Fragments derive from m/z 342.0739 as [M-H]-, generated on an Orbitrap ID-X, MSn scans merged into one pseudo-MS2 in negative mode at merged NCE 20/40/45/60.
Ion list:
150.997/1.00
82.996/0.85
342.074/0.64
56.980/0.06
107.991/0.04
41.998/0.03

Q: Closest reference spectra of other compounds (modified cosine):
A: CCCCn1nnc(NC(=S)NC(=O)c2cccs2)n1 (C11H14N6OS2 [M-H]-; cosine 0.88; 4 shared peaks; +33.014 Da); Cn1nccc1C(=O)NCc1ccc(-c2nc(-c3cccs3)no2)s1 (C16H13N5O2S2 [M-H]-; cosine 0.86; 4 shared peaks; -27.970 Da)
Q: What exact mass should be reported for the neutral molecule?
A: 343.0813
Q: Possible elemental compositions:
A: C17H17N3OS2 (-0.4 ppm), C13H14FN3O7 (-1.2 ppm), C8H17F4N3O5S (-3.9 ppm); 42 CHNOPSFCl formulas within 5 ppm
Q: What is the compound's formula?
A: C17H17N3OS2
Q: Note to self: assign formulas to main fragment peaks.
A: 107.991 C5H2NS-; 82.996 C4H3S-; 41.998 CNO-
Q: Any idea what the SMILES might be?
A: CC(C)(C)c1ccc(-c2nnc(NC(=O)c3cccs3)s2)cc1
